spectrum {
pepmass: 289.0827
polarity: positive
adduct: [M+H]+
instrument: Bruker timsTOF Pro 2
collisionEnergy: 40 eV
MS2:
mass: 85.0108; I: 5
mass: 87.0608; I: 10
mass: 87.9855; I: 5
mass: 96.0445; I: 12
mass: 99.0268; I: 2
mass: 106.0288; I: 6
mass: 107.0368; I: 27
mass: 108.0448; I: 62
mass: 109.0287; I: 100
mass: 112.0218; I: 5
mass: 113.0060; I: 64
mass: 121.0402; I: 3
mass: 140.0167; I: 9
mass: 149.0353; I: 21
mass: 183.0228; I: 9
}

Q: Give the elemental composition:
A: C12H14F2N2O2S
Q: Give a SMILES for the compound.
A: CCC(F)(F)CCSc1nnc(-c2ccoc2C)o1
